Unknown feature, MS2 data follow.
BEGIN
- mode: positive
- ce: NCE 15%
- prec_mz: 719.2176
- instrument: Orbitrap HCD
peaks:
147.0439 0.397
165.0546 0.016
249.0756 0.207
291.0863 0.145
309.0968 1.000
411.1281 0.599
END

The [M+H]+ assignment implies a neutral mass of 719.2176 - 1.0073 = 718.2103 Da.
Formula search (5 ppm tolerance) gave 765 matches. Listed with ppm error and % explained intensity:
C26H42N2O19S +0.1 ppm, 100%
C39H31F5N2O6 +0.1 ppm, 100%
C32H34N10O6S2 -0.1 ppm, 100%
C34H38O17 -0.8 ppm, 100%
Fragment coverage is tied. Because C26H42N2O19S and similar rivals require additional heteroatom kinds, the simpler C34H38O17 is chosen (-0.8 ppm; RDBE 16).
MS2 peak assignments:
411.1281 C19H23O10+, loss of C15H16O7
309.0968 C15H17O7+, loss of C19H22O10
291.0863 C15H15O6+, loss of C19H24O11
249.0756 C13H13O5+, loss of C21H26O12
147.0439 C9H7O2+, loss of C25H32O15; coumaroyl acylium
Structure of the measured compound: Aloenin B, C34H38O17, O(C(=O)C=Cc1ccc(O)cc1)C1C(Oc2cc(OC3OC(CO)C(O)C(O)C3O)cc(C)c2-c2cc(OC)cc(=O)o2)OC(CO)C(O)C1O.
Which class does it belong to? Organic oxygen compounds / Organooxygen compounds
Name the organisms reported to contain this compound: Aloe vera, Aloe ferox and others
